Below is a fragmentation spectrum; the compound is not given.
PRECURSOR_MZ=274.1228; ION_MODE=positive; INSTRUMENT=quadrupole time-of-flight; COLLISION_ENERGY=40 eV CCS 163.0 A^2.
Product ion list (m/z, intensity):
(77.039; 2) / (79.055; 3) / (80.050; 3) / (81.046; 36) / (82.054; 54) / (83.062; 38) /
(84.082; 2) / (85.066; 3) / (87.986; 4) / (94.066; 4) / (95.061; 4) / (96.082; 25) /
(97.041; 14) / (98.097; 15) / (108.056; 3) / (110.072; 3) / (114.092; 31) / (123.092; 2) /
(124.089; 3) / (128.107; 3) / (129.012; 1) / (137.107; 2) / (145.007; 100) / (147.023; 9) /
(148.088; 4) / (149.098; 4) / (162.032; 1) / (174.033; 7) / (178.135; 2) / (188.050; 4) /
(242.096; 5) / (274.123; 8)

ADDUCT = [M+H]+
NEUTRAL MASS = 273.1147
PRECURSOR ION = C11H20N3O3S+
FRAGMENTS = 145.007 C4H5N2O2S+, 83.062 C4H7N2+, 82.054 C4H6N2+
FORMULA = C11H19N3O3S
RDBE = 4
GROUPS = methoxy; sulfonamide; piperidine; imidazole
SMILES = COCC1CCN(S(=O)(=O)c2cn(C)cn2)CC1
NAME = 4-(methoxymethyl)-1-[(1-methyl-1H-imidazol-4-yl)sulfonyl]piperidine
